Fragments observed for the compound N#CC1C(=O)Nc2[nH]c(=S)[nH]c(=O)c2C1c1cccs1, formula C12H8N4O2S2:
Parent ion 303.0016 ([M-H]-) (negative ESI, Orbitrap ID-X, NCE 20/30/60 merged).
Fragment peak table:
# m/e	height
57.9749	100.0
65.9978	4.7
167.9861	6.8
235.9942	28.0
275.9891	3.3
303.0002	57.9
